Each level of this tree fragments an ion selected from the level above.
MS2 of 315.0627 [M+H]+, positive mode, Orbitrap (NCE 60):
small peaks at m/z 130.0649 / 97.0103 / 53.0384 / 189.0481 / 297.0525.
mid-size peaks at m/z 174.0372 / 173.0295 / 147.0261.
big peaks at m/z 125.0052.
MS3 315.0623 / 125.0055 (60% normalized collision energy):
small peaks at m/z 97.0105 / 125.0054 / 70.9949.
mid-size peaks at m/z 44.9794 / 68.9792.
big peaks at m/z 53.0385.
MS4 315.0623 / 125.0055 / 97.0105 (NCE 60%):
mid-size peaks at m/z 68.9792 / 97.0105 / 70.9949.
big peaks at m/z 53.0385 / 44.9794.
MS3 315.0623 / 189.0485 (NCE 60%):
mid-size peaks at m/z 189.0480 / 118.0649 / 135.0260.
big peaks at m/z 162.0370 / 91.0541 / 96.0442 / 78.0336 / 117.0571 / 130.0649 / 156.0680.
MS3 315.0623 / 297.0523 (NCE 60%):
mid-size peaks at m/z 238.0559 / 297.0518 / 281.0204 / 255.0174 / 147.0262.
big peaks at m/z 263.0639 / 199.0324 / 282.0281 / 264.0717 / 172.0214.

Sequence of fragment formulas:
C16H15N2OS2+, minus C10H10N2S gives C6H5OS+, minus CO gives C5H5S+
C16H15N2OS2+, minus C6H6OS gives C10H9N2S+
C16H15N2OS2+, minus H2O gives C16H13N2S2+
Formula: C16H14N2OS2
Smiles: Cc1ccc(C(=O)NCc2cncc(-c3cccs3)c2)s1
